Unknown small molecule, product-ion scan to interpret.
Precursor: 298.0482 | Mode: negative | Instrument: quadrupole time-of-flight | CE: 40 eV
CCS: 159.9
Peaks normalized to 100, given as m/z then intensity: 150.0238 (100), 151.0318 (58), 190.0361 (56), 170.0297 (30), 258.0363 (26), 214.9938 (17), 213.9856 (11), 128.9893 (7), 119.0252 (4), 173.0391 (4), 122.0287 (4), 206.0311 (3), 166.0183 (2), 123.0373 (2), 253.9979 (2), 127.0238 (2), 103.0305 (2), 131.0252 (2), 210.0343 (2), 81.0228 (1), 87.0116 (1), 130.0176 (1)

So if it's [M-H]-, the molecule itself is 298.0482 + 1.0073 = 299.0555 Da.
Formula: C9H12F3N3O3S, +1.1 ppm, RDBE 4 (one of 54 candidates at 10 ppm).
Top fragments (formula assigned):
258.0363 C9H9FN3O3S-, loss of F2H2
214.9938 C7H4FN2O3S-, loss of C2H7F2N
213.9856 C7H3FN2O3S-, loss of C2H8F2N
173.0391 C6H9N2O2S-, loss of C3H2F3NO
151.0318 C7H4FN2O-, loss of C2H7F2NO2S
128.9893 C4H3NO2S-, loss of C5H8F3N2O
119.0252 C6H3N2O-, loss of C3H8F3NO2S
For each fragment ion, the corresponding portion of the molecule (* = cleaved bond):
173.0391 *c1cc(S(=O)(=O)N(C)C)c[nH]1
128.9893 *c1cc(S(*)(=O)=O)c[nH]1
119.0252 *CNC(=O)c1cc(*)c[nH]1
Annotation: CN(C)S(=O)(=O)c1c[nH]c(C(=O)NCC(F)(F)F)c1, C9H12F3N3O3S
